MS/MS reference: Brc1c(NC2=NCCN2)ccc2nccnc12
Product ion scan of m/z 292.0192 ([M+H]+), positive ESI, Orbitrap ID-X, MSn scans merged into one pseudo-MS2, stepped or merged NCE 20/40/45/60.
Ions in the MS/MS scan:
Strong (> 30 %)	212.0928 [C11H10N5+] 292.0188 [C11H11BrN5+]
Medium (5–30 %)	44.0493 [C2H6N+] 144.0555 [C8H6N3+] 156.0551 158.0709 170.0711 171.0664 [C9H7N4+] 186.0772 [C9H8N5+] 248.9765 [C9H6BrN4+] 249.9969
Weak (≤ 5 %)	117.0446 142.0398 [C8H4N3+] 170.0585 [C9H6N4+] 184.0615 [C9H6N5+] 213.1006 [C11H11N5+]
